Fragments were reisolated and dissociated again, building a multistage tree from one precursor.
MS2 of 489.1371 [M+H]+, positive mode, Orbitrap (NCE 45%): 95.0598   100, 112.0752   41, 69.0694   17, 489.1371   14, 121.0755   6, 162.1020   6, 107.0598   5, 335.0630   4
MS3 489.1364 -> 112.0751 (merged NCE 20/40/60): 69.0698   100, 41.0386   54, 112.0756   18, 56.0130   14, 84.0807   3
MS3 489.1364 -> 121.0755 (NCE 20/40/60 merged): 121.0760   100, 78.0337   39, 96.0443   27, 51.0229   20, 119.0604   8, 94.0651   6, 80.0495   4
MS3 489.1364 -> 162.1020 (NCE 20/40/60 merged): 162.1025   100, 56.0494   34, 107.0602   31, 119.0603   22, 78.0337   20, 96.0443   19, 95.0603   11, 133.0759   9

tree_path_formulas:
C21H25N6O4S2+ -(C15H15N5O3S2)-> C6H10NO+
C21H25N6O4S2+ -(C14H16N4O4S2)-> C7H9N2+
C21H25N6O4S2+ -(C12H13N3O4S2)-> C9H12N3+
1. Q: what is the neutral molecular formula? C21H24N6O4S2
2. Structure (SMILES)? O=C(c1nnc(-c2csc(S(=O)(=O)N3CCN(c4ccccn4)CC3)c2)o1)N1CCCCC1
3. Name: 1-({4-[5-(PIPERIDINE-1-CARBONYL)-1,3,4-OXADIAZOL-2-YL]THIOPHEN-2-YL}SULFONYL)-4-(PYRIDIN-2-YL)PIPERAZINE
